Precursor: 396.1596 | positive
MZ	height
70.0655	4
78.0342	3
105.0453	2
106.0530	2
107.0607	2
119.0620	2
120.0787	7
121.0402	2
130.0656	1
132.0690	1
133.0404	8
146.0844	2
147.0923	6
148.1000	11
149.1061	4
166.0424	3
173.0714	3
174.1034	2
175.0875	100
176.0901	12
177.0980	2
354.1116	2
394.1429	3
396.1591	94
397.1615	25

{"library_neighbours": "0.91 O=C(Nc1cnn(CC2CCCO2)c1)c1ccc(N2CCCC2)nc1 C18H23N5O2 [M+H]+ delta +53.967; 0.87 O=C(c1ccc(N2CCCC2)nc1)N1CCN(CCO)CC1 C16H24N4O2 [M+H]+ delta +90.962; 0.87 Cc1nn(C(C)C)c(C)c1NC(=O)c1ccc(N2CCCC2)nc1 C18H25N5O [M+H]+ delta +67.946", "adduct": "[M+H]+", "neutral_mass": "395.1513", "candidate_formulas": "C21H22ClN5O (+2.6 ppm), C14H25N3O10 (-4.2 ppm), C16H19F6N5 (-5.4 ppm), C19H26FN3OS2 (+5.5 ppm), C10H24ClF2N7O5 (+7.0 ppm); 115 CHNOPSFCl formulas within 10 ppm", "formula": "C21H22ClN5O", "fragments": "175.0875 C10H11N2O+, 148.1000 C9H12N2+, 133.0404 C7H5N2O+", "diagnostic_ions": "70.0655 = pyrrolinium (proline/pyrrolidine immonium)", "smiles": "CCc1c(NC(=O)c2ccc(N3CCCC3)nc2)cnn1-c1ccccc1Cl", "name": "N-[1-(2-chlorophenyl)-5-ethyl-1H-pyrazol-4-yl]-6-(pyrrolidin-1-yl)pyridine-3-carboxamide", "instrument": "Bruker timsTOF Pro 2", "collision_energy": "20/40/60 eV combined", "ccs": "194.9"}
